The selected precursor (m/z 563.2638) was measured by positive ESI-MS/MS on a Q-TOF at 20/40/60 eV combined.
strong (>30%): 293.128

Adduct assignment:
[2M+Na]+
Determine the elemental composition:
C16H18N2O2
Rings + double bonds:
9
